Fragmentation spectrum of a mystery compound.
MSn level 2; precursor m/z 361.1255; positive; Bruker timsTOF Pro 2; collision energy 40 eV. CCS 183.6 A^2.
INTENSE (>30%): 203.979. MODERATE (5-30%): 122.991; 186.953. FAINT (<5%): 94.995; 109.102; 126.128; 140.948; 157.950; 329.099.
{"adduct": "[M+H]+", "formula": "C15H24N2O4S2", "smiles": "CCCC1(COC)CCCN1C(=O)c1sc(S(N)(=O)=O)cc1C"}
